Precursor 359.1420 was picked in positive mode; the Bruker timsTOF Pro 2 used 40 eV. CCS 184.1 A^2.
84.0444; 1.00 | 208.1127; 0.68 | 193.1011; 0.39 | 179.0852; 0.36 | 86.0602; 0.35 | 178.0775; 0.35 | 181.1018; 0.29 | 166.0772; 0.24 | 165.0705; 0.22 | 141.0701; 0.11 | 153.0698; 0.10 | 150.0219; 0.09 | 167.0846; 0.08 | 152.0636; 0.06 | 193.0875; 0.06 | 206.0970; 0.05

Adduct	[M+H]+
Candidate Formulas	C19H22N2O3S (-1.1 ppm), C12H16F6N6 (+1.8 ppm), C16H32Cl2S2 (+6.9 ppm); 92 CHNOPSFCl formulas within 10 ppm
Formula	C19H22N2O3S
Smiles	O=S(=O)(N1CC=C(c2cccc3ccccc23)CC1)N1CCOCC1
Name	4-{[4-(naphthalen-1-yl)-1,2,3,6-tetrahydropyridin-1-yl]sulfonyl}morpholine
